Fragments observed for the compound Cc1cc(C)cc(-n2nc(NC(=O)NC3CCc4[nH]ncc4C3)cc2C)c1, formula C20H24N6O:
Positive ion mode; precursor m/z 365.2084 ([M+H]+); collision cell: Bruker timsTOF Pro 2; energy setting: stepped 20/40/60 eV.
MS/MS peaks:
Mass: 365.209,228.114,121.076,202.134,145.088,245.140,158.096,161.108,159.093,138.103,160.104,144.079,94.066,185.106,170.083,188.083,143.073,77.039,120.081,130.066
norm. int.: 100,81,43,30,16,15,13,12,10,9,8,8,7,5,4,4,3,3,3,2
ann: C20H25N6O+,C13H14N3O+,C7H9N2+,C12H16N3+,-,C13H17N4O+,-,-,-,C7H12N3+,-,-,C6H8N+,C12H13N2+,C11H10N2+,-,-,C6H5+,-,-
CCS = 204.7
